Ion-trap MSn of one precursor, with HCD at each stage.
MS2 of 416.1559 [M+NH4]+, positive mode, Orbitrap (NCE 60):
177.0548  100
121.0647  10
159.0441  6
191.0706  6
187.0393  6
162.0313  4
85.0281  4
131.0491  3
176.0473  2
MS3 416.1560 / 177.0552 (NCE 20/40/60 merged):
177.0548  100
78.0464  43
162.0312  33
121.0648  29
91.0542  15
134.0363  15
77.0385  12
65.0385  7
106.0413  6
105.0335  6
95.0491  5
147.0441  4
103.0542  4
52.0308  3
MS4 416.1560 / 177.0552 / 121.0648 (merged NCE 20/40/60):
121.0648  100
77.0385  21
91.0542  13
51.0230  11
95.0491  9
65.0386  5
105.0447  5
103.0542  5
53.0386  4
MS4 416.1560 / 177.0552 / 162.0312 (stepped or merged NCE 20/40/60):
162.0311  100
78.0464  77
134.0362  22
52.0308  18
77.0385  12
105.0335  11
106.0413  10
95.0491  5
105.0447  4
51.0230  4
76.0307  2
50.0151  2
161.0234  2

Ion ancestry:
C18H26NO10+, minus C8H17NO7 gives C10H9O3+, minus C2O2 gives C8H9O+
C18H26NO10+, minus C8H17NO7 gives C10H9O3+, minus CH3 gives C9H6O3+
1. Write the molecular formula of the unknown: C18H22O10
2. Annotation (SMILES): COc1cc2occc2c(OC2OC(CO)C(O)C(O)C2O)c1CCC(=O)O
